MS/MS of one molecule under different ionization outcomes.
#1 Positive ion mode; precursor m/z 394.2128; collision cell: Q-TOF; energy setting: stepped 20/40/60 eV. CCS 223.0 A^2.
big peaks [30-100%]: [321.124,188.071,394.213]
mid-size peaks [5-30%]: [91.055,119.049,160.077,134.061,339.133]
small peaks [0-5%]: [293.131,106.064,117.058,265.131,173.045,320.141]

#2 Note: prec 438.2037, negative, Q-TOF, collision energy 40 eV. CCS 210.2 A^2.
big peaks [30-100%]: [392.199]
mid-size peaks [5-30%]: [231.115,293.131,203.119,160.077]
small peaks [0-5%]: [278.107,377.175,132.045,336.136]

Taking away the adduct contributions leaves 393.2055 from 394.2128 as [M+H]+, 393.2055 from 438.2037 as [M+HCOO]-.
1. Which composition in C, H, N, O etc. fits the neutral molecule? C23H27N3O3
2. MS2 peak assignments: from the [M+H]+ precursor, 321.124 C19H17N2O3+; 188.071 C11H10NO2+; 160.077 C10H10NO+; 119.049 C8H7O+; 91.055 C7H7+
3. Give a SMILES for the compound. O=C(NC(C)CC)c1cccc(CNC(=O)c2ccc3c(c2)NC(=O)C3(C)C)c1
4. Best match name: N-({3-[(butan-2-yl)carbamoyl]phenyl}methyl)-3,3-dimethyl-2-oxo-2,3-dihydro-1H-indole-6-carboxamide
